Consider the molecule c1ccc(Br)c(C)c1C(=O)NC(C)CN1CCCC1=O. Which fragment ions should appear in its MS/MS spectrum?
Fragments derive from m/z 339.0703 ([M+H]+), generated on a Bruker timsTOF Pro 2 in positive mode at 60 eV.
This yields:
-----
89.0397 <24> [C7H5+]
90.0471 <45> [C7H6+]
125.1078 <5> [C7H13N2+]
126.0921 <3> [C7H12NO+]
168.9655 <100> [C7H6Br+]
196.9609 <15> [C8H6BrO+]
-----
Collision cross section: 172.2
